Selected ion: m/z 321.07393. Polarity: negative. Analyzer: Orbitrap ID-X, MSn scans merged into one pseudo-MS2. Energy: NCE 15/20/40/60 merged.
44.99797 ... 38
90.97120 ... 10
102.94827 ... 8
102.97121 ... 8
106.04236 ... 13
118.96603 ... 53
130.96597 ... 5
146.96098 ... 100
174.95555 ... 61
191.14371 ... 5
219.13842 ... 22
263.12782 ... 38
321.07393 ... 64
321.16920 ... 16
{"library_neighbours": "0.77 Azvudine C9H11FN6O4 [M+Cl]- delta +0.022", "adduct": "[M+Cl]-", "formula": "C13H18O7", "class": "Carbohydrates and carbohydrate conjugates", "np_class": "Shikimates and Phenylpropanoids / Phenolic acids (C6-C1)", "groups": "alcohol; glycoside; benzene ring", "smiles": "OCc1ccccc1OC1OC(CO)C(O)C(O)C1O", "name": "salicin"}
